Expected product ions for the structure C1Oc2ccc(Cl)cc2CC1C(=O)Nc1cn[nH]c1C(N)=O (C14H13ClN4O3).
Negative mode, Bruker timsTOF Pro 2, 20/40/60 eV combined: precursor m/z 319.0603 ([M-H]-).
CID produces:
82.0415 : 10% [C3H4N3-] | 107.0359 : 3% [C4H3N4-] | 108.0208 : 4% [C4H2N3O-] | 125.0473 : 100% [C4H5N4O-] | 137.0467 : 6% [C5H5N4O-] | 151.0257 : 8% [C5H3N4O2-] | 153.0117 : 13% [C8H6ClO-] | 165.0110 : 3% [C9H6ClO-] | 167.0273 : 37% [C9H8ClO-] | 181.0065 : 16% [C9H6ClO2-] | 193.0064 : 13% [C10H6ClO2-] | 276.0549 : 17% [C13H11ClN3O2-] | 301.0498 : 11% [C14H10ClN4O2-] | 319.0613 : 86% [C14H12ClN4O3-]
Ion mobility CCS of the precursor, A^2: 173.6
